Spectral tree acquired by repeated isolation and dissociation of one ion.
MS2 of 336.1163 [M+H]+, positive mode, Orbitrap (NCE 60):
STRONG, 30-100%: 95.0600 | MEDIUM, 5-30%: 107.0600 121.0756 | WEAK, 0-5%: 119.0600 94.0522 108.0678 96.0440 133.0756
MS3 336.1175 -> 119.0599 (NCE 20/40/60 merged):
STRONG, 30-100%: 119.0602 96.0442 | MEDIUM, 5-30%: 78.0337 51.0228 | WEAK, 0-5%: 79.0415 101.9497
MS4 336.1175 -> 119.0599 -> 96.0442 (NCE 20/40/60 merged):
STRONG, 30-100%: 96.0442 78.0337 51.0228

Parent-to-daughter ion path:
C16H19FN3O2S+ -(C9H12FNO2S)-> C7H7N2+
Q: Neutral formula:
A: C16H18FN3O2S
Q: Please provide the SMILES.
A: Cc1cc(S(=O)(=O)N2CCN(c3ccccn3)CC2)ccc1F
